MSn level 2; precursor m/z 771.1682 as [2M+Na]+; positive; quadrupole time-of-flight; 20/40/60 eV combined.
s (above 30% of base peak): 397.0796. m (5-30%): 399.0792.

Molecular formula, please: C19H16F2N2O2S.
